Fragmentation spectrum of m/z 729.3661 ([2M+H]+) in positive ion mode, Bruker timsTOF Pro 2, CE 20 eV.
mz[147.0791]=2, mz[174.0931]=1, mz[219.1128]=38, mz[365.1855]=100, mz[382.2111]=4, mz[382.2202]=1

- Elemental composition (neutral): C22H24N2O3
- Which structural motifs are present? amide; benzene ring
- Identify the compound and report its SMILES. O=C(Cc1ccc(NC(=O)C2CC2)cc1)NC1CCCOc2ccccc21
